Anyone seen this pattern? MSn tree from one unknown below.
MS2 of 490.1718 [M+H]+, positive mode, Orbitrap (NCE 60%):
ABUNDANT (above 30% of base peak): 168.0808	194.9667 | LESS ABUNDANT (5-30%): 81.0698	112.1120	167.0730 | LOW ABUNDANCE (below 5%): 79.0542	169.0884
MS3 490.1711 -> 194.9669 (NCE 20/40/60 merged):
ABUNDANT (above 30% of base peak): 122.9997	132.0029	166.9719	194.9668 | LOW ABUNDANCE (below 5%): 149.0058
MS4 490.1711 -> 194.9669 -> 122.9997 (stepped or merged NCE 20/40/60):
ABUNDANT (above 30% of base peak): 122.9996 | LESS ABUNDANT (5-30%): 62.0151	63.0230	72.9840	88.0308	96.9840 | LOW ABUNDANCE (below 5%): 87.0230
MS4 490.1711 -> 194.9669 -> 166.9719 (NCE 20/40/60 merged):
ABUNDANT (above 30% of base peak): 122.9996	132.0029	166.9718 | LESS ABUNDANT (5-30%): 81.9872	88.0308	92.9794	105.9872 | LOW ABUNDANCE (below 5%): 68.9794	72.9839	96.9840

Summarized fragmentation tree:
C28H29ClN3OS+ -(C19H25N3)-> C9H4ClOS+ -(CO)-> C8H4ClS+
formula: C28H28ClN3OS
smiles: CNC1CCC(N(Cc2cccc(-c3ccncc3)c2)C(=O)c2sc3ccccc3c2Cl)CC1
